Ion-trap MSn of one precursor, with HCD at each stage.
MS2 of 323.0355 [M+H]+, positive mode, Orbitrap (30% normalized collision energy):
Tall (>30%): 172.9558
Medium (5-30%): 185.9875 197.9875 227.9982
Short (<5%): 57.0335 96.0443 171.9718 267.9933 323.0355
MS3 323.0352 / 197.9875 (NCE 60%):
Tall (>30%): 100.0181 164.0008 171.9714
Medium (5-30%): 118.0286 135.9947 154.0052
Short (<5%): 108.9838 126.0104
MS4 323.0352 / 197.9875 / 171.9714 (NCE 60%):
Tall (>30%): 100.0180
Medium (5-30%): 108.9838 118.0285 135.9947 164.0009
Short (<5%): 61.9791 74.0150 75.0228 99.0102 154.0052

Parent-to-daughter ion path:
C15H13Cl2N2O2+, minus C6H7NO2 gives C9H6Cl2N+, minus C2H2 gives C7H4Cl2N+
Formula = C15H12Cl2N2O2
Smiles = c1cc(OC2CN(C(=O)c3ccc(Cl)cc3Cl)C2)ccn1
